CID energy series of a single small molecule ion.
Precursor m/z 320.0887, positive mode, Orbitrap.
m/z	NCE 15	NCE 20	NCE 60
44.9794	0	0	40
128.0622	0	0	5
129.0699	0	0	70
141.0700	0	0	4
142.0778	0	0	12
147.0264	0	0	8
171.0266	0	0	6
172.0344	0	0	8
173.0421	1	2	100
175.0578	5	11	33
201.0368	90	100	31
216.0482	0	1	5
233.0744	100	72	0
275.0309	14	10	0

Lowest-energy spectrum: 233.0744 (C12H13N2OS+) on top. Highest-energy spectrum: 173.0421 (C11H9S+) on top.
- Precursor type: [M+H]+
- What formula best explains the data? C15H17N3OS2
- Candidate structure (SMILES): CCNC(=S)NNC(=O)c1csc(C)c1-c1ccccc1
